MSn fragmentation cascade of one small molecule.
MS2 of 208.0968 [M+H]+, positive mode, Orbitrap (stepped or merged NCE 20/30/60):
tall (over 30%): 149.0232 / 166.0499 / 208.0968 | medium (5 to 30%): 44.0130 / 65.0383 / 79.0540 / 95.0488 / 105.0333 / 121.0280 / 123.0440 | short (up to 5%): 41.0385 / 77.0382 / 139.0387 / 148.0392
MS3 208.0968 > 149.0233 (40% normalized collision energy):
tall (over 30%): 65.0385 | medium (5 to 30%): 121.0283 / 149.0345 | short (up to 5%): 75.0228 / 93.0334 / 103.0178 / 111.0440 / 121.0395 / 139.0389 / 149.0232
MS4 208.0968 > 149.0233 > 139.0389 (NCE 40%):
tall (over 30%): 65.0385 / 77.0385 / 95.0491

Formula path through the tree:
C11H14NO3+ -(C3H9N)-> C8H5O3+
- MolecularFormula: C11H13NO3
- Identify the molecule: N-Isopropylterephthalamic acid
- Proposed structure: N(C(=O)c1ccc(C(=O)O)cc1)C(C)C
